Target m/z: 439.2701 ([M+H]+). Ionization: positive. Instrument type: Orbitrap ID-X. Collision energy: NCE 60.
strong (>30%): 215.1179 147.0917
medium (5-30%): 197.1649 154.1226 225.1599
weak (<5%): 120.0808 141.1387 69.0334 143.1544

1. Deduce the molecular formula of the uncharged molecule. C25H34N4O3
2. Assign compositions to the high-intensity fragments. 225.1599 C12H21N2O2+; 215.1179 C13H15N2O+; 197.1649 C11H21N2O+; 154.1226 C9H16NO+; 147.0917 C9H11N2+
3. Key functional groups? amide; lactam; tertiary amine; benzene ring; piperazine
4. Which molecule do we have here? 4-(4-BUTYLPIPERAZINE-1-CARBONYL)-1-(1-CYCLOPROPANECARBONYL-2,3-DIHYDRO-1H-INDOL-5-YL)PYRROLIDIN-2-ONE
5. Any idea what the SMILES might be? CCCCN1CCN(C(=O)C2CC(=O)N(c3ccc4c(c3)CCN4C(=O)C3CC3)C2)CC1
